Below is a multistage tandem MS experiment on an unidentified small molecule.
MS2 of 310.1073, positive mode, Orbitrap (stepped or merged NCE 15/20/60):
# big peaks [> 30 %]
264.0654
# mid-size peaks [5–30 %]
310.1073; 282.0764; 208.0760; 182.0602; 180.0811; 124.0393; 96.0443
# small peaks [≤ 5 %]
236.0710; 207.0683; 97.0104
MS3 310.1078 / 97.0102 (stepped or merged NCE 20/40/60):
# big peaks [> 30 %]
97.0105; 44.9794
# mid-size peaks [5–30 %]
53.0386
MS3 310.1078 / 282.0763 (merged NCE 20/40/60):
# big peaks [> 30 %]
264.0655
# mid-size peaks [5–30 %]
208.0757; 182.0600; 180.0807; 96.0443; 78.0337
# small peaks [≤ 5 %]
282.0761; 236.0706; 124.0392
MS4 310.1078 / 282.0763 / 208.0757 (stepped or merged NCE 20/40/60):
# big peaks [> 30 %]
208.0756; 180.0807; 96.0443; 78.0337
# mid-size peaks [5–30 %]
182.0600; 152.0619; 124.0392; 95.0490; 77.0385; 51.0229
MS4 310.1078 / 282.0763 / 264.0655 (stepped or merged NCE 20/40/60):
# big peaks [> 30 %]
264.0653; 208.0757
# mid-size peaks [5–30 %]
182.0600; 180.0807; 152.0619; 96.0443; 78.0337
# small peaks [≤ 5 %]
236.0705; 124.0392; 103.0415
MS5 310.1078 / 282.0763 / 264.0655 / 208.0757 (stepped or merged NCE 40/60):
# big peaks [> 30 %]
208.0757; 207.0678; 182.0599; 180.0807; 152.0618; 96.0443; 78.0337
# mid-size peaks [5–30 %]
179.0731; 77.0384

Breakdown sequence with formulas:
C18H16NO4+, minus C2H4 gives C16H12NO4+, minus C2H2O3 gives C14H10NO+
C18H16NO4+, minus C2H4 gives C16H12NO4+, minus H2O gives C16H10NO3+, minus C2O2 gives C14H10NO+
adduct: [M+H]+
formula: C18H15NO4
smiles: CCOC(=O)c1cc(Oc2ccccc2)c2ccccn2c1=O
name: Ethyl 4-oxo-1-phenoxy-4H-quinolizine-3-carboxylate
